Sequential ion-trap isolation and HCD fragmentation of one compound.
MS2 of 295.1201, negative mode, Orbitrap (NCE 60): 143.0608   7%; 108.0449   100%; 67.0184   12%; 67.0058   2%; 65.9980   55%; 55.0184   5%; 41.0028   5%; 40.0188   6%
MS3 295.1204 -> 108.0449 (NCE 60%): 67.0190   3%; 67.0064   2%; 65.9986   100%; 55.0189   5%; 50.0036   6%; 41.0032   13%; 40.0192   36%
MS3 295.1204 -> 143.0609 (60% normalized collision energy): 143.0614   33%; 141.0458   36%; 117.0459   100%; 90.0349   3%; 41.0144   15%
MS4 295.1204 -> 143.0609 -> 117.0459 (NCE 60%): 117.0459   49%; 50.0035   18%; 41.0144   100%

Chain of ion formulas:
C16H15N4O2- -(C10H9N3O)-> C6H6NO-
C16H15N4O2- -(C7H8N2O2)-> C9H7N2- -(C2H2)-> C7H5N2-
Question: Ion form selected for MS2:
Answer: [M-H]-
Question: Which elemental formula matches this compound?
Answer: C16H16N4O2
Question: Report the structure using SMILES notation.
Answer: CC(NC(=O)c1cc(C2CC2)on1)c1nc2ccccc2[nH]1
